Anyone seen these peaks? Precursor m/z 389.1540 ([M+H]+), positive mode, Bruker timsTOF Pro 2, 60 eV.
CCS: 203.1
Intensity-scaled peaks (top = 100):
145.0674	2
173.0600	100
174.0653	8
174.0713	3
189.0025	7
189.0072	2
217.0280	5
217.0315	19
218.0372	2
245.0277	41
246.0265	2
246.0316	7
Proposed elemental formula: C20H24N2O4S. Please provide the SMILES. CN(CC(=O)NC(C)(C)C)C(=O)c1ccc(-c2ccc3c(c2)OCCO3)s1. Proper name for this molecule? N-tert-butyl-2-{1-[5-(2,3-dihydro-1,4-benzodioxin-6-yl)thiophen-2-yl]-N-methylformamido}acetamide.
